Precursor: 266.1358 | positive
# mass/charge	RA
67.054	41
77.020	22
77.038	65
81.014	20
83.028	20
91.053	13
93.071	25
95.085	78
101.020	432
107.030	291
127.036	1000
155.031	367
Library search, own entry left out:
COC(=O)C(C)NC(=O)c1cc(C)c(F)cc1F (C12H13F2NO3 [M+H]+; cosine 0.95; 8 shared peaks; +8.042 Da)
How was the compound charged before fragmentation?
[M+H-H2O]+
Possible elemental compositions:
C15H19F2NO2 (+2.5 ppm), C9H21N3O7 (+4.0 ppm), C12H26ClNO2S (+6.4 ppm), C18H18FNO (+6.5 ppm), C10H22FN3O3S (+8.8 ppm); 17 CHNOPSFCl formulas within 10 ppm
So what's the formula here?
C15H19F2NO2
Which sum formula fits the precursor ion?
C15H18F2NO+
Fragment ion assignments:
155.031 C8H5F2O+, 127.036 C7H5F2+, 107.030 C7H4F+
List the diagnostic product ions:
77.038 = phenyl
functional_groups:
amide, alcohol, benzene ring, aryl fluoride
Give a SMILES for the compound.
Cc1cc(C(=O)NC2CCCC2(C)CO)c(F)cc1F
Which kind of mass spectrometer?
Bruker timsTOF Pro 2
Energy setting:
60 eV
Collision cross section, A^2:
157.5
